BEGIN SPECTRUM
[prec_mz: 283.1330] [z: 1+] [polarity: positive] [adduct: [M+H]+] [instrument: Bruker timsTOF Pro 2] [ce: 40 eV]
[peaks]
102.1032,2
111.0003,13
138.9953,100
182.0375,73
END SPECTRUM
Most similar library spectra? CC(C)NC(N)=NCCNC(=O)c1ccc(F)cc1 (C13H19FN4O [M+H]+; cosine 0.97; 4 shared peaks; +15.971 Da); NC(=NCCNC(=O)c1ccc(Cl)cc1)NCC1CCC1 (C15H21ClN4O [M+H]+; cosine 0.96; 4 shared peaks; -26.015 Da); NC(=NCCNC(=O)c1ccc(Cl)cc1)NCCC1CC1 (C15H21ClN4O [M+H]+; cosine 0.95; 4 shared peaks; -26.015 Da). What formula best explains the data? C13H19ClN4O. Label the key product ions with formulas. 182.0375 C9H9ClNO+; 138.9953 C7H4ClO+; 111.0003 C6H4Cl+. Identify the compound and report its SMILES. CC(C)NC(N)=NCCNC(=O)c1ccc(Cl)cc1.
